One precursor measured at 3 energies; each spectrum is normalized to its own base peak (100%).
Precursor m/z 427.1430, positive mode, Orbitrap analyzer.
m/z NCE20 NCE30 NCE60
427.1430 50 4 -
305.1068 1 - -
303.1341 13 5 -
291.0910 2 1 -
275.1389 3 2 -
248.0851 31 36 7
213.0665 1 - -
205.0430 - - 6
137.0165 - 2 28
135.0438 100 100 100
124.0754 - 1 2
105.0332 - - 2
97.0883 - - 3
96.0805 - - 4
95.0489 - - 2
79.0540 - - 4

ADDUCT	[M+H]+
FRAGMENTS	248.0851 C12H14N3OS+, 137.0165 C6H5N2S+, 135.0438 C8H7O2+
FORMULA	C21H22N4O4S
SMILES	c1ccsc1-c1noc(C2CCN(CC(=O)NCc3ccc4c(c3)OCO4)CC2)n1
